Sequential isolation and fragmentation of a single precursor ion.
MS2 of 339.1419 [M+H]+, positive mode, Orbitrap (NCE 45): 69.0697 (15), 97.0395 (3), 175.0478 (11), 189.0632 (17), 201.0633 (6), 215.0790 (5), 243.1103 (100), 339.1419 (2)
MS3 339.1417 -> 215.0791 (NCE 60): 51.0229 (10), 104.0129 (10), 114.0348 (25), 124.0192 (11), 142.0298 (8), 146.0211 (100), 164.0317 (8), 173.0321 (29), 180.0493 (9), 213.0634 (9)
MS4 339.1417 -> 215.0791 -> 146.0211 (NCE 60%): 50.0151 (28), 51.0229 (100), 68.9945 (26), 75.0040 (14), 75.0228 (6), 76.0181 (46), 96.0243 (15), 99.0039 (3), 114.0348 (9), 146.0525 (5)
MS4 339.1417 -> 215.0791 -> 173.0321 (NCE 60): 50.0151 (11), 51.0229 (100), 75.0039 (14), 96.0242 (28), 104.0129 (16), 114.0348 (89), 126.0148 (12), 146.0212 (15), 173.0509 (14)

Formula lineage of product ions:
C16H18F3N4O+ -(C6H8N2O)-> C10H10F3N2+ -(C4H7N)-> C6H3F3N+
C16H18F3N4O+ -(C6H8N2O)-> C10H10F3N2+ -(C3H6)-> C7H4F3N2+
{"formula": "C16H17F3N4O", "smiles": "FC(F)(F)c1cc(N2CCC(COc3cnccn3)CC2)ccn1", "name": "2-({1-[2-(trifluoromethyl)pyridin-4-yl]piperidin-4-yl}methoxy)pyrazine"}
